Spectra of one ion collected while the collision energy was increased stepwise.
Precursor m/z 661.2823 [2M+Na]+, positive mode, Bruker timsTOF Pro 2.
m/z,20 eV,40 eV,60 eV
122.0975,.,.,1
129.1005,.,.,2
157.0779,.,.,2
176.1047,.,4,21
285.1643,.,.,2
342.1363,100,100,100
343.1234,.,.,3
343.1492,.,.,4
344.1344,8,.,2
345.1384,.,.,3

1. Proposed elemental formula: C15H21N5OS
2. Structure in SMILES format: Cn1ncc2c(SCCC(=O)NC3CCCCC3)ncnc21
